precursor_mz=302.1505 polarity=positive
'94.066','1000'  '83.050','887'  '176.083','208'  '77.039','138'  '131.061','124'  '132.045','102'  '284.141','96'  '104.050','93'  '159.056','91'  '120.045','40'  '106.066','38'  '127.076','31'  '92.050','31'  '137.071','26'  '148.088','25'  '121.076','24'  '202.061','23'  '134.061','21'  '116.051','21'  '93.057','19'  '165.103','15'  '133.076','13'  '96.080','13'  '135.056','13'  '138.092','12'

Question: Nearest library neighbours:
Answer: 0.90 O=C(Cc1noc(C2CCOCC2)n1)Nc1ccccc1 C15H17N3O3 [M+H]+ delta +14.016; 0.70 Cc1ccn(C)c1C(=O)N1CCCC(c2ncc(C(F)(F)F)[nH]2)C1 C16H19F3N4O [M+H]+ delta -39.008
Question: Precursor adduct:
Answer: [M+H]+
Question: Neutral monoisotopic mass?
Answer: 301.1426
Question: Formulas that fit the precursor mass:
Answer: C9H19N9OS (-0.3 ppm), C8H21ClFN7O2 (+1.0 ppm), C16H19N3O3 (+1.9 ppm), C15H24ClNO3 (-4.1 ppm), C8H24ClN7OS (-6.4 ppm); 30 CHNOPSFCl formulas within 10 ppm
Question: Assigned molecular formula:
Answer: C16H19N3O3
Question: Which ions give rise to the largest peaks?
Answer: 176.083 C9H10N3O+; 131.061 C8H7N2+; 94.066 C6H8N+; 83.050 C5H7O+; 77.039 C6H5+
Question: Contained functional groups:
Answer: amide, benzene ring
Question: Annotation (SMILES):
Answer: O=C(Cc1noc(CC2CCOCC2)n1)Nc1ccccc1
Question: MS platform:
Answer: Bruker timsTOF Pro 2
Question: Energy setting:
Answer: 40 eV
Question: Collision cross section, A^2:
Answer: 177.0
